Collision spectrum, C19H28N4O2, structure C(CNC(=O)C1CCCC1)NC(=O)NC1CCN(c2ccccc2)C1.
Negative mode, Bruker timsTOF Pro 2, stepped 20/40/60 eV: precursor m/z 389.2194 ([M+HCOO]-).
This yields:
- 155.119/84 (C8H15N2O-)
- 181.097/6 (C9H13N2O2-)
- 343.215/100 (C19H27N4O2-)
- 389.220/11
Collision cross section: 204.9
